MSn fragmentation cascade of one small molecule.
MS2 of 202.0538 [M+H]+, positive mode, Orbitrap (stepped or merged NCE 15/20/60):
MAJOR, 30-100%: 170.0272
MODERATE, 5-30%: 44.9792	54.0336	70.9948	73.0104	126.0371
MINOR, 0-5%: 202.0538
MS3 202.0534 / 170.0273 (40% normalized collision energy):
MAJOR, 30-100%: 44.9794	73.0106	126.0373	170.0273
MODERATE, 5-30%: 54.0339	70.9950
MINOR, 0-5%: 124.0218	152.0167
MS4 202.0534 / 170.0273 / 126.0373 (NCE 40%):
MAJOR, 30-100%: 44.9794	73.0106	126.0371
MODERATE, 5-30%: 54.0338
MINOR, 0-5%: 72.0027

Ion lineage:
C8H12NO3S+, minus CH4O gives C7H8NO2S+, minus CO2 gives C6H8NS+
FORMULA: C8H11NO3S
SMILES: C(=O)(O)c1sc(C(C)OC)nc1C
